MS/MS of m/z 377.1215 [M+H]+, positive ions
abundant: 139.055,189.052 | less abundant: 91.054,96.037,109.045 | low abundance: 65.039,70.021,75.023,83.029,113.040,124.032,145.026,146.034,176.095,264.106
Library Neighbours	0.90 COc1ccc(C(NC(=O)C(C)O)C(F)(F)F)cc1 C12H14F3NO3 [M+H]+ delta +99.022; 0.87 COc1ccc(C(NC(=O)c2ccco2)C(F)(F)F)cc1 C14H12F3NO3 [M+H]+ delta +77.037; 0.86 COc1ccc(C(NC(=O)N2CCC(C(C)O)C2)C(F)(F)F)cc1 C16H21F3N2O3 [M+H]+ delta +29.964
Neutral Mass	376.1147
Formula	C18H15F3N4O2
Smiles	c1ccc(-n2cc(C(=O)NC(c3ccc(OC)cc3)C(F)(F)F)nn2)cc1
Instrument	Orbitrap ID-X, MSn scans merged into one pseudo-MS2
Collision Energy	stepped or merged NCE 15/20/40/60
